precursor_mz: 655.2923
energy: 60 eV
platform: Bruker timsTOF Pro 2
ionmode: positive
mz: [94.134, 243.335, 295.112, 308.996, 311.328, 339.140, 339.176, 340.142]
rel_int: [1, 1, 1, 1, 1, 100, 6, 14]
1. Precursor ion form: [2M+Na]+
2. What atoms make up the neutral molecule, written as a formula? C14H19F3N4O
3. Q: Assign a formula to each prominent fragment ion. 339.140 C14H19F3N4NaO+
